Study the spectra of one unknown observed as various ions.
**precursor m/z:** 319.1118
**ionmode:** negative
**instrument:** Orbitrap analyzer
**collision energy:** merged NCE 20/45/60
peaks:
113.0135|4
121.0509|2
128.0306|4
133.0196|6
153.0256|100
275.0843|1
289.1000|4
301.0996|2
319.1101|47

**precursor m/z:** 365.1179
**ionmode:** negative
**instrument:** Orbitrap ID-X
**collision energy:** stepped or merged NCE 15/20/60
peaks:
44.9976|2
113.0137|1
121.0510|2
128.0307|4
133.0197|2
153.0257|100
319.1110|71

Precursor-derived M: 320.1191 from 319.1118 as [M-H]-; 320.1197 from 365.1179 as [M+HCOO]-.
{"formula": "C14H14F2N6O", "fragments": "from the [M+HCOO]- precursor, 319.1110 C14H13F2N6O-", "smiles": "Cn1ncc2c(NCCO)nc(Nc3ccc(F)c(F)c3)nc21"}
